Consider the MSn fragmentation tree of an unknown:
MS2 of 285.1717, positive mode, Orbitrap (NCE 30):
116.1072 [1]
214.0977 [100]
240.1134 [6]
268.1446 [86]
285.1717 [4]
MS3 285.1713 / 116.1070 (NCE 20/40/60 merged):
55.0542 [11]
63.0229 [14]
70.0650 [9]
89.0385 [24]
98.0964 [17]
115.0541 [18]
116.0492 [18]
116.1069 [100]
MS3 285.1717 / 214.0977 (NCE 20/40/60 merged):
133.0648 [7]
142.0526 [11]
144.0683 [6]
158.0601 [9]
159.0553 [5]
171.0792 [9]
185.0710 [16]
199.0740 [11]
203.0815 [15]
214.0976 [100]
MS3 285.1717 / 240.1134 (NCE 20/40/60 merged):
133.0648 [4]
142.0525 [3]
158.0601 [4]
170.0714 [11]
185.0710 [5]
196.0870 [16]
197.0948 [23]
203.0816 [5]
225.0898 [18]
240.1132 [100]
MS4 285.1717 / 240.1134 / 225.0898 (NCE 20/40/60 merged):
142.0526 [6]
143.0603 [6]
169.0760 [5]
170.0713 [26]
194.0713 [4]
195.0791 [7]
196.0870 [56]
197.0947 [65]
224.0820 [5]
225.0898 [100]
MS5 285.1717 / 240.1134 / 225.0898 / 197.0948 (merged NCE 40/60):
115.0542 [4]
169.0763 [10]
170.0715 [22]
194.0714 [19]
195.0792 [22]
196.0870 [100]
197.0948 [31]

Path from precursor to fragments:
C16H21N4O+, minus C4H9N gives C12H12N3O+
C16H21N4O+, minus C2H7N gives C14H14N3O+, minus CH3 gives C13H11N3O+, minus CO gives C12H11N3+
- Adduct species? [M+H]+
- Composition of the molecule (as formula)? C16H20N4O
- Propose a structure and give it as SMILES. COc1ccc(-c2ccnc(N3CCC(N)CC3)n2)cc1
